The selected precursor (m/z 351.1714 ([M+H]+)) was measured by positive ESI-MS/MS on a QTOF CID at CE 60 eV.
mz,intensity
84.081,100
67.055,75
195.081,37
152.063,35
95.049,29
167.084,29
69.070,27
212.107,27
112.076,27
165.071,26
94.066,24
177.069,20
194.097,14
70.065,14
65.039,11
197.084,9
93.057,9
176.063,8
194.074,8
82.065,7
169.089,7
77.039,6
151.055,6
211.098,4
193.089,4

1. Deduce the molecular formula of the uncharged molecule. C21H22N2O3
2. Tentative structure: O=C1CCCCC(C(=O)Nc2cccc(-c3ccc4c(c3)CCO4)c2)N1
